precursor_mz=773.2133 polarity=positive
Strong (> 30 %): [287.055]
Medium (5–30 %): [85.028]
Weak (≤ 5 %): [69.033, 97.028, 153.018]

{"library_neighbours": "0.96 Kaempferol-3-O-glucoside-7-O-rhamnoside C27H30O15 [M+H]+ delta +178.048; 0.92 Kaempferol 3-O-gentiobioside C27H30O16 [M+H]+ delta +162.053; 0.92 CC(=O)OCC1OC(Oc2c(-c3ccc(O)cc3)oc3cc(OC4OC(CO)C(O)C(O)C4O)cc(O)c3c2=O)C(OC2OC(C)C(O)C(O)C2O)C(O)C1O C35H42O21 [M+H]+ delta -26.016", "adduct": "[M+H]+", "formula": "C33H40O21", "precursor_ion": "C33H41O21+", "diagnostic_ions": "153.018 = flavonoid A-ring RDA ion (1,3A+)", "np_class": "Shikimates and Phenylpropanoids > Flavonoids", "groups": "phenol, alcohol, glycoside, benzene ring", "smiles": "O=c1c(OC2OC(CO)C(O)C(O)C2OC2OC(CO)C(O)C(O)C2O)c(-c2ccc(O)cc2)oc2cc(OC3OC(CO)C(O)C(O)C3O)cc(O)c12", "name": "Kaempferol 3-sophoroside-7-glucoside", "instrument": "Orbitrap ID-X", "collision_energy": "NCE 60"}
